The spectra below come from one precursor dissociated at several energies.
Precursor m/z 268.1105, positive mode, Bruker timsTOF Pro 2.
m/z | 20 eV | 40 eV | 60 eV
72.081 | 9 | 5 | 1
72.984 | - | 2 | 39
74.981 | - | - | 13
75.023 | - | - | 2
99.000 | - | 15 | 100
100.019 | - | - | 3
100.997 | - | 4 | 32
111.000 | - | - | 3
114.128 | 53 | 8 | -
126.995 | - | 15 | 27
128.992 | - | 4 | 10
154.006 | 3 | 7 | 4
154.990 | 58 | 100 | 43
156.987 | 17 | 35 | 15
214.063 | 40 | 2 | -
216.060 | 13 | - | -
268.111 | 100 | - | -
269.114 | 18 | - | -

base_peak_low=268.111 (C14H19ClNO2+); base_peak_high=99.000 (C5H4Cl+)
Adduct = [M+H]+
Formula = C14H18ClNO2
Smiles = CCCN(CC1CC1)C(=O)c1ccc(Cl)cc1O
